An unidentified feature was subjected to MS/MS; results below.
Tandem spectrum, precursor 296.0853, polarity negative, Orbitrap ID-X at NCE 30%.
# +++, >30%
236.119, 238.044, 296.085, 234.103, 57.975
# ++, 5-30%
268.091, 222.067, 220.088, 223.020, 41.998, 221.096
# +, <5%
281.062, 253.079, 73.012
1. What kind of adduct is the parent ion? [M-H]-
2. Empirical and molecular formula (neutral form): C16H15N3OS
3. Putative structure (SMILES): Cn1c(C#N)ccc1-c1ccc2c(c1)C(C)(C)OC(=S)N2
4. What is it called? Tanaproget
